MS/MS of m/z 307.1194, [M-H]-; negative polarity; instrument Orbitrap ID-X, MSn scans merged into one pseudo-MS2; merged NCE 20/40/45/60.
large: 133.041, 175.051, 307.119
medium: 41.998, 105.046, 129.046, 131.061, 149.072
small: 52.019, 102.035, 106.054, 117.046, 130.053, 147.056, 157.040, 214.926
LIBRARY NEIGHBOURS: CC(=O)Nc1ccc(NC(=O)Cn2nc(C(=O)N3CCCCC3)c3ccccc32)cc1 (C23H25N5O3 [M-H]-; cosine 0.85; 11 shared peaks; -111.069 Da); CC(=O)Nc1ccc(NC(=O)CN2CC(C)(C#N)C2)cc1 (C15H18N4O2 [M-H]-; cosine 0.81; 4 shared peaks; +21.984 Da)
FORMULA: C17H16N4O2
PRECURSOR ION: C17H15N4O2-
FRAGMENTS: 175.051 C9H7N2O2-, 133.041 C7H5N2O-, 105.046 C6H5N2-
DIAGNOSTIC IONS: 41.998 = cyanate
RDBE: 12
SMILES: CC(=O)Nc1ccc(NC(=O)c2cccc3ncn(C)c23)cc1
